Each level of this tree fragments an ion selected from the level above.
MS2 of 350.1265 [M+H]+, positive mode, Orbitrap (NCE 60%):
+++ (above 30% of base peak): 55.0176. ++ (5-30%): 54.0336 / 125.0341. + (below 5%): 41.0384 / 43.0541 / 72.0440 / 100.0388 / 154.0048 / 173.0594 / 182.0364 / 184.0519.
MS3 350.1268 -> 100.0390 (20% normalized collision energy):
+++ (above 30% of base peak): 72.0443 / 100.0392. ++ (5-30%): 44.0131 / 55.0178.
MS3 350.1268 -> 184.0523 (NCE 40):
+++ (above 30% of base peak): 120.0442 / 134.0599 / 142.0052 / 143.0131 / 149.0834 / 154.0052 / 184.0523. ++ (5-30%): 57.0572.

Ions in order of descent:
C17H21ClN3O3+ -(C13H15ClN2O)-> C4H6NO2+
C17H21ClN3O3+ -(C8H10N2O2)-> C9H11ClNO+
formula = C17H20ClN3O3
smiles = CC1CN(C(=O)CCc2nc(C(C)C)no2)c2cccc(Cl)c2O1
